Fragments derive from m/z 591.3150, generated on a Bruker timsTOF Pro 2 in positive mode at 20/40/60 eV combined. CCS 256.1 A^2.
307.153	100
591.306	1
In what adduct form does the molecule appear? [2M+Na]+. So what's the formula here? C16H20N4O. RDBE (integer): 9.
